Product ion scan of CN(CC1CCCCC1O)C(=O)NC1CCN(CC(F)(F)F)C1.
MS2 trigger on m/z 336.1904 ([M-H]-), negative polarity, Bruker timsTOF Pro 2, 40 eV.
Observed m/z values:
m/z|intensité
97.066|13
107.048|3
109.066|6
109.069|2
140.108|100
142.123|60
150.031|6
166.057|3
166.061|2
197.072|2
198.079|2
225.063|2
226.069|2
256.083|11
262.041|3
263.046|10
272.105|2
CCS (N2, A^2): 178.0
